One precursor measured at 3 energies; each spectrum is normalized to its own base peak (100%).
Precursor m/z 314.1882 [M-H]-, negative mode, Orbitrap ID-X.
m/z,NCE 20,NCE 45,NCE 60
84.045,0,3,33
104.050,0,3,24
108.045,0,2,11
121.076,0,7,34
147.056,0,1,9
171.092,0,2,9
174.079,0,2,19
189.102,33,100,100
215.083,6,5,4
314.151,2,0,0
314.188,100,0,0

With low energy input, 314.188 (C18H24N3O2-) is the prominent product ion; with high energy input, 189.102 (C11H13N2O-) is.
fragments: 189.102 C11H13N2O-, 174.079 C10H10N2O-, 121.076 C7H9N2-, 108.045 C6H6NO-, 104.050 C7H6N-, 84.045 C4H6NO-
formula: C18H25N3O2
smiles: Cc1ccc(NC(=O)NC2CCCCC2)cc1NC(=O)C1CC1
